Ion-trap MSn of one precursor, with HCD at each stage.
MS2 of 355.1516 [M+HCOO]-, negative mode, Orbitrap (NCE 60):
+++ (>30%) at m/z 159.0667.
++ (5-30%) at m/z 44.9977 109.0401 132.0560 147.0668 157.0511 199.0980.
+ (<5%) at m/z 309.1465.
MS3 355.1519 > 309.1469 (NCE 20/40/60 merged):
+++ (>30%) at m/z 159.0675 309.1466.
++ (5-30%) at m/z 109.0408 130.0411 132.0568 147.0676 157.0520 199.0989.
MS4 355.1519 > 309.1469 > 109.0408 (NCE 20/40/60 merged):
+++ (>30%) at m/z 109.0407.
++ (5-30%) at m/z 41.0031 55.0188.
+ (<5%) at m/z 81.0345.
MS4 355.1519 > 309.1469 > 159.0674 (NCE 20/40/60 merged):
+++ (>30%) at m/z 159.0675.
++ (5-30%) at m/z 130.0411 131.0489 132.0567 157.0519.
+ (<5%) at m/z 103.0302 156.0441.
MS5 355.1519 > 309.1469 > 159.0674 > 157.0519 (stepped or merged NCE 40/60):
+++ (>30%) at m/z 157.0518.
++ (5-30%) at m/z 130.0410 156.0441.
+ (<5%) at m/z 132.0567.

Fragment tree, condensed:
C17H19N6O3- -(CH2O2)-> C16H17N6O- -(C11H12N4)-> C5H5N2O-
C17H19N6O3- -(CH2O2)-> C16H17N6O- -(C8H10N2O)-> C8H7N4- -(H2)-> C8H5N4-
Q: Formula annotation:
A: C16H18N6O
Q: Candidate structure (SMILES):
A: Cc1ccc(=O)n(CC2CN(c3ncnc4cc(C)[nH]c34)C2)n1
